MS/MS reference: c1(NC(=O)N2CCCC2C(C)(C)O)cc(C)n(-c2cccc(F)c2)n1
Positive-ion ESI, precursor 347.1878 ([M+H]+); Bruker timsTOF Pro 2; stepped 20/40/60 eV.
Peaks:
| m/z | rel. int. | ion |
|---|---|---|
| 95.086 | 10 | C7H11+ |
| 112.113 | 62 | C7H14N+ |
| 130.123 | 22 | C7H16NO+ |
| 148.056 | 9 |  |
| 192.093 | 27 | C10H11FN3+ |
| 218.073 | 100 | C11H9FN3O+ |
| 329.178 | 34 | C18H22FN4O+ |
| 347.188 | 28 | C18H24FN4O2+ |
CCS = 186.8
